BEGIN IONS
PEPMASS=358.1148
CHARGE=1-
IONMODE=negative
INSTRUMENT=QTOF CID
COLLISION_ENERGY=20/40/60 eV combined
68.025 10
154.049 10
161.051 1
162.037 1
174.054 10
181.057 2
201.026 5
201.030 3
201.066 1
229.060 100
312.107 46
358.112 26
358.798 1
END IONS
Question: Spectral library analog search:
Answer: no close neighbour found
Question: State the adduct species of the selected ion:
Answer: [M+HCOO]-
Question: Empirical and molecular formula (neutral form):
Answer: C13H14F3N5O
Question: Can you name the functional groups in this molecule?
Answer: alcohol, pyridine, pyrrolidine, trifluoromethyl
Question: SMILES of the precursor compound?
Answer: OC1(Cn2ccnn2)CCN(c2ccc(C(F)(F)F)cn2)C1
